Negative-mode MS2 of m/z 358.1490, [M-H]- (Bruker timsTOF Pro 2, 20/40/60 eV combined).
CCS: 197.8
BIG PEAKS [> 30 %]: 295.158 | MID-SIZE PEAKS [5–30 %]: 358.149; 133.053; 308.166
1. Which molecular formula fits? C20H25NO3S
2. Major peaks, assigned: 295.158 C19H21NO2-, 133.053 C8H7NO-
3. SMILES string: Cc1cc2c(o1)CC(C)(C)CC2NC(=O)c1cccc(CS(C)=O)c1
